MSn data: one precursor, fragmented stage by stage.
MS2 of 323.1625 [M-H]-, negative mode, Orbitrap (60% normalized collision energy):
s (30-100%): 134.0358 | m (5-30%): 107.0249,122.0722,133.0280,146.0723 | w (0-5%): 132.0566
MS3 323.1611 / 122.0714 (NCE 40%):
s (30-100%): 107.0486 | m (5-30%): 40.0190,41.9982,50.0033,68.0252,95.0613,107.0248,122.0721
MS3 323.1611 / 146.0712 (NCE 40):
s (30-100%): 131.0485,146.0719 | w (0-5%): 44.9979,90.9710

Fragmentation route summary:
C17H19N6O-, minus C9H11N3O gives C8H8N3-
{"formula": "C17H20N6O", "name": "3-[1-(6-ethylpyrimidin-4-yl)piperidin-4-yl]-1H,2H,3H-imidazo[4,5-b]pyridin-2-one", "smiles": "c1cnc2c(c1)[nH]c(=O)n2C1CCN(c2cc(CC)ncn2)CC1"}
